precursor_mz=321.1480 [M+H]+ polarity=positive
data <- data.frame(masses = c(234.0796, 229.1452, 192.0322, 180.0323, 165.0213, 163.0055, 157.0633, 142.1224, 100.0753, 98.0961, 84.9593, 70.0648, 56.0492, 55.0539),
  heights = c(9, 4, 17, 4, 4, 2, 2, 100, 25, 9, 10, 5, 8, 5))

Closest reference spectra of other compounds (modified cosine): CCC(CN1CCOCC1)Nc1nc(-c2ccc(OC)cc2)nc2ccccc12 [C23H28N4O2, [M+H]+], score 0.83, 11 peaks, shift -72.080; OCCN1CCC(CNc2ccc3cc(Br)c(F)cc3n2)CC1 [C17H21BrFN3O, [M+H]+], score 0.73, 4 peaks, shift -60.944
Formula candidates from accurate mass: C16H21ClN4O (+1.0 ppm), C13H21F5O3 (-1.1 ppm), C13H22ClFN4O2 (-2.5 ppm); 21 CHNOPSFCl formulas within 5 ppm
Neutral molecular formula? C16H21ClN4O
Diagnostic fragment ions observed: 100.0753 = methylene-morpholinium
Equivalents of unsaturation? 8
Top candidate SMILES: Clc1ccc2c(NCCCCN3CCOCC3)ncnc2c1
Molecule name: 7-chloro-N-(4-morpholin-4-ylbutyl)quinazolin-4-amine
MS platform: Orbitrap ID-X
CE: NCE 60%
